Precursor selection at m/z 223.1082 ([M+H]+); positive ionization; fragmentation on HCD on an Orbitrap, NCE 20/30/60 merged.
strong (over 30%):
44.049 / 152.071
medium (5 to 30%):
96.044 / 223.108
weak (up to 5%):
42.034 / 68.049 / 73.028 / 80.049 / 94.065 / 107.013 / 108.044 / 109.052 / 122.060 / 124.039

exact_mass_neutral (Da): 222.1004
Write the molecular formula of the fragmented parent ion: C11H15N2O3+
Major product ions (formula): 152.071 C8H10NO2+; 96.044 C5H6NO+; 80.049 C5H6N+; 44.049 C2H6N+
Composition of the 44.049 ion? C2H6N+
For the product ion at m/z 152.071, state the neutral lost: C3H5NO
Which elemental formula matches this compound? C11H14N2O3
Rings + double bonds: 6
Moieties: amide, secondary amine, benzene ring
Give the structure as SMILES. CNCC(=O)Nc1ccc2c(c1)OCCO2
